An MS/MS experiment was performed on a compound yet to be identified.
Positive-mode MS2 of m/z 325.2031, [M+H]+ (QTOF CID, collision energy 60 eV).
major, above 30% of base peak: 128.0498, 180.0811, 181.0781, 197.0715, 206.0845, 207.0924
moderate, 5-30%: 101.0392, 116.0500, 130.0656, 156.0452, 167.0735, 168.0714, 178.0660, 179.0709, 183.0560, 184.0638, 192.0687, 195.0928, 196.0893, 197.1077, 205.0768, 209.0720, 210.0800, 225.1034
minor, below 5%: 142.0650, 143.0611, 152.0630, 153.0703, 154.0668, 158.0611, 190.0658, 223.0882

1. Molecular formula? C19H24N4O
2. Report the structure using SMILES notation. O=C(c1cc2ccccc2nc1N1CCCC1)N1CCCNCC1
